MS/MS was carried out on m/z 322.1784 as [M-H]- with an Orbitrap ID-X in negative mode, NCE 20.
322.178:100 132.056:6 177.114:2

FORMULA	C17H21N7
FRAGMENTS	132.056 C7H6N3-
RDBE	11
GROUPS	tertiary amine; nitrile; pyridine; pyrrolidine
SMILES	Cc1nc(N2CC3(CN(C)CC3c3n[nH]c(C)n3)C2)ccc1C#N
